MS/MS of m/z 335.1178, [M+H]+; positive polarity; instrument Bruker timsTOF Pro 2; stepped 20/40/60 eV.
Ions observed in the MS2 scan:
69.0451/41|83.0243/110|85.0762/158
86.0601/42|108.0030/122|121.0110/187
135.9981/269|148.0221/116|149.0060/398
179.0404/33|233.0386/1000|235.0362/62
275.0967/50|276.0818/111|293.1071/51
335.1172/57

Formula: C15H18N4O3S
Smiles: c1cc(SCc2nc(C)no2)ccc1C(=O)NCCNC(C)=O
Name: N-{2-[(4-{[(3-methyl-1,2,4-oxadiazol-5-yl)methyl]sulfanyl}phenyl)formamido]ethyl}acetamide
